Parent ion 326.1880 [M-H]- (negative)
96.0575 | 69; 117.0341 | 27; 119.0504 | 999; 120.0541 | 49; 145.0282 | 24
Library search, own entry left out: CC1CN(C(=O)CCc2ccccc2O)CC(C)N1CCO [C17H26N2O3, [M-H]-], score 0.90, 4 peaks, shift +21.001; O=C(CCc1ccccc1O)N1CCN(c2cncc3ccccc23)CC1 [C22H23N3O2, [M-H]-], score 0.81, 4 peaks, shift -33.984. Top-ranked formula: C19H25N3O2. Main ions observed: 119.0504 C8H7O-, 96.0575 C4H6N3-. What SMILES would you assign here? CCOc1ccc(CCC(=O)Nc2c(C)cnn2CC2CC2)cc1. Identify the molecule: N-[1-(cyclopropylmethyl)-4-methyl-1H-pyrazol-5-yl]-3-(4-ethoxyphenyl)propanamide. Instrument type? Bruker timsTOF Pro 2. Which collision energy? 60 eV. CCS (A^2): 187.8.
